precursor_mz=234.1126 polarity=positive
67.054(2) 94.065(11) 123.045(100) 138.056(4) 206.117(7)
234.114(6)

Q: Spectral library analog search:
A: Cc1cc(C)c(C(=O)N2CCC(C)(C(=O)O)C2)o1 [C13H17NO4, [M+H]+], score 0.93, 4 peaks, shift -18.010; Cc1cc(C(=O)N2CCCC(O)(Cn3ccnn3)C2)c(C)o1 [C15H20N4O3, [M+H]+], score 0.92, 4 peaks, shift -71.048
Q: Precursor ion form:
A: [M+H-NH3]+
Q: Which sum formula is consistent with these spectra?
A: C13H18N2O3
Q: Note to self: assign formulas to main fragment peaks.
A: 206.117 C12H16NO2+, 138.056 C7H8NO2+, 123.045 C7H7O2+, 94.065 C6H8N+
Q: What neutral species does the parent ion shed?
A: CO (carbon monoxide) to 206.117
Q: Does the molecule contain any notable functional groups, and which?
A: amide; piperidine; furan
Q: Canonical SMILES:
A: c1(CC)ccc(C(=O)N2CCCC(C(N)=O)C2)o1
Q: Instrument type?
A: Bruker timsTOF Pro 2
Q: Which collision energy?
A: 20 eV
Q: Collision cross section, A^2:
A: 148.5
